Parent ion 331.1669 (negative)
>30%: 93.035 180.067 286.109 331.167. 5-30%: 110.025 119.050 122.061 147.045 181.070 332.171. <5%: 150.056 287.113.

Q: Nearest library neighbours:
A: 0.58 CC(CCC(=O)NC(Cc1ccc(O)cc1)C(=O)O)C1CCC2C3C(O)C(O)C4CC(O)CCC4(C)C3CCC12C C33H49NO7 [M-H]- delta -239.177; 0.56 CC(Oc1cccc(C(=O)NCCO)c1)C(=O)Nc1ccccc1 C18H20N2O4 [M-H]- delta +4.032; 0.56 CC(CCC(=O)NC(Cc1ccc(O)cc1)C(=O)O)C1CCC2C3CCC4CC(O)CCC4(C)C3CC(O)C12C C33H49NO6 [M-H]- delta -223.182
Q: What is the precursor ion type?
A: [M-H]-
Q: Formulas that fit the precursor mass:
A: C18H24N2O4 (+1.7 ppm), C16H29FN2S2 (-4.3 ppm), C11H21FN8O3 (+6.4 ppm); 35 CHNOPSFCl formulas within 10 ppm
Q: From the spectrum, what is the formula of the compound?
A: C18H24N2O4
Q: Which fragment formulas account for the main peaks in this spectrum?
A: 286.109 C16H16NO4-; 180.067 C9H10NO3-; 150.056 C8H8NO2-; 147.045 C9H7O2-; 122.061 C7H8NO-; 119.050 C8H7O-; 110.025 C5H4NO2-; 93.035 C6H5O-
Q: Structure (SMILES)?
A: CN(C)C(=O)C1CC2OCCC2N1C(=O)CCc1ccccc1O
Q: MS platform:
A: Bruker timsTOF Pro 2
Q: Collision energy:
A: stepped 20/40/60 eV
Q: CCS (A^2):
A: 175.3
